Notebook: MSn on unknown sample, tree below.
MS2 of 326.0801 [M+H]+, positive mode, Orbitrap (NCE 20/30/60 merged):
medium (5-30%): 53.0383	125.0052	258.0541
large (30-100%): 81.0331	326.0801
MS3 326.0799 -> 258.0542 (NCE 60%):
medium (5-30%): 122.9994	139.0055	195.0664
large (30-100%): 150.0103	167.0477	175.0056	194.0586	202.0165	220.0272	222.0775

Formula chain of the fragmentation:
C16H13ClN5O+ -(C4H4O)-> C12H9ClN5+
{"formula": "C16H12ClN5O", "smiles": "Clc1ccccc1-n1ncc2c(NCc3ccco3)ncnc21"}
